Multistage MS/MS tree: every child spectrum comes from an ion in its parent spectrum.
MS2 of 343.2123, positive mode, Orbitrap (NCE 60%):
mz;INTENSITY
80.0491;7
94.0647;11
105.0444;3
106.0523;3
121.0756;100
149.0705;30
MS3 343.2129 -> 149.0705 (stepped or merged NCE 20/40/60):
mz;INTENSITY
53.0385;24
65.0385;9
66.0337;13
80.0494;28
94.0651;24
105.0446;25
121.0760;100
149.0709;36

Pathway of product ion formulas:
C19H27N4O2+ -(C11H18N2O)-> C8H9N2O+
Q: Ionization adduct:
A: [M+H]+
Q: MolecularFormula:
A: C19H26N4O2
Q: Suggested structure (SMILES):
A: Cc1ccc(C(CNC(=O)c2cnn(C)c2C2CC2)N2CCCC2)o1
